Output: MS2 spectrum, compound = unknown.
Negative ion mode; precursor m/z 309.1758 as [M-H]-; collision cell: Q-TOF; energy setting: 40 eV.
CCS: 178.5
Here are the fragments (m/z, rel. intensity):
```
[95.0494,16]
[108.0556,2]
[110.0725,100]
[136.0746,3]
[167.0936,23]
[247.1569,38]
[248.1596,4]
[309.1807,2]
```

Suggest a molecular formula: C15H26N4OS. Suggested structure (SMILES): N(CC(=O)Nc1cc(C)nn1C)C1CCCCC1SCC.
